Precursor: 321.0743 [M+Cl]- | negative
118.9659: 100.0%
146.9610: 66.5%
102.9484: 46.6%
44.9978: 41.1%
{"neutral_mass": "286.1053", "candidate_formulas": "C11H20F2O4S (-0.5 ppm), C13H18O7 (-1.2 ppm), C9H23ClN4S2 (-1.3 ppm), C12H13F3N4O (+2.6 ppm), C11H24Cl2N2S (+4.1 ppm); 17 CHNOPSFCl formulas within 5 ppm", "formula": "C13H18O7", "instrument": "Orbitrap ID-X", "collision_energy": "NCE 60"}
